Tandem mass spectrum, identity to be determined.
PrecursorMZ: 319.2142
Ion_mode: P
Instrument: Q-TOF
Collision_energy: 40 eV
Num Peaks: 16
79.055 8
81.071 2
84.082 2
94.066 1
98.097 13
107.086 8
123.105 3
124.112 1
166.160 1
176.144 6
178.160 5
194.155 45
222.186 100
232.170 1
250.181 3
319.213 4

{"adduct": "[M+H]+", "formula": "C17H26N4O2", "smiles": "CC(C(=O)N1CC(C)(C)OC2(CC3CCC2C3)C1)n1cncn1"}
